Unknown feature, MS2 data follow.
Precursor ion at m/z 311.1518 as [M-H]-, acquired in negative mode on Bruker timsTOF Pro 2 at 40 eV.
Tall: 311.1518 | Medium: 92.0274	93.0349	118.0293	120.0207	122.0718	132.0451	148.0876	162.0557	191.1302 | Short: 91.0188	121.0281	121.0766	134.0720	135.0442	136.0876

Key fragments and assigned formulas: 191.1302 C10H15N4-; 162.0557 C9H8NO2-; 93.0349 C6H5O-
Composition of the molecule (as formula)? C17H20N4O2
Resolved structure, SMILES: c1(N2CCN(C(=O)c3ccc(O)cc3)CC2)ncc(C)c(C)n1
What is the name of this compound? 4-[4-(4,5-dimethylpyrimidin-2-yl)piperazine-1-carbonyl]phenol
